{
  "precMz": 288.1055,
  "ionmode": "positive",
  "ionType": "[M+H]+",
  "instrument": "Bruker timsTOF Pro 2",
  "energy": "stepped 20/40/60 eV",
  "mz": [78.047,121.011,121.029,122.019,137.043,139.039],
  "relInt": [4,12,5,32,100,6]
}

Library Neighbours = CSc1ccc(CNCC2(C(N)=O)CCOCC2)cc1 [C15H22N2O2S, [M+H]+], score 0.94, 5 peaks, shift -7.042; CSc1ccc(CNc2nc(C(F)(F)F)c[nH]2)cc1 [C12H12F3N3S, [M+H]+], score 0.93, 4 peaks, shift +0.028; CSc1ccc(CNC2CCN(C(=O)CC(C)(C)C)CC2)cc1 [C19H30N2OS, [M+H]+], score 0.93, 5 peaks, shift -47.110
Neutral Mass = 287.0980
Candidate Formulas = C16H17NO2S (+0.8 ppm), C8H21N3O4S2 (+3.0 ppm), C13H18FNO3S (-3.2 ppm), C9H14FN7OS (+6.2 ppm), C13H19Cl2N3 (+9.1 ppm); 32 CHNOPSFCl formulas within 10 ppm
Formula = C16H17NO2S
Fragments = 137.043 C8H9S+, 122.019 C7H6S+, 121.029 C7H5O2+, 121.011 C7H5S+, 78.047 C6H6+
Smiles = CSc1ccc(CN(C)C(=O)c2ccccc2O)cc1
